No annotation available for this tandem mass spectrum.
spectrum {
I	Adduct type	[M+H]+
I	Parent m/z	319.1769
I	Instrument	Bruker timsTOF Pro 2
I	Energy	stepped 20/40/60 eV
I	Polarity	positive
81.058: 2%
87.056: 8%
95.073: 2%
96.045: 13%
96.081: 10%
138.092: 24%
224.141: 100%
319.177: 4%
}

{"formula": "C16H22N4O3", "rdbe": "8", "smiles": "Cc1onc(C)c1CC(C)NC(=O)NCCOc1cccnc1"}
